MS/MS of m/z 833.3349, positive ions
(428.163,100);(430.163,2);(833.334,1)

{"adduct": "[2M+Na]+", "formula": "C20H27N3O4S", "instrument": "Bruker timsTOF Pro 2", "collision_energy": "stepped 20/40/60 eV", "ccs": "273.3"}
